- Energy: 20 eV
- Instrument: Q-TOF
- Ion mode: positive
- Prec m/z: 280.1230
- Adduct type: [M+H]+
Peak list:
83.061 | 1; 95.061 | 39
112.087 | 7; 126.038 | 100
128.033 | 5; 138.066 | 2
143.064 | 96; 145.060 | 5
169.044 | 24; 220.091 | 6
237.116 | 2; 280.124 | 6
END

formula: C12H17N5OS
smiles: CCc1nc(CNC(=O)NCc2ccnn2C)cs1
name: 3-[(2-ethyl-1,3-thiazol-4-yl)methyl]-1-[(1-methyl-1H-pyrazol-5-yl)methyl]urea
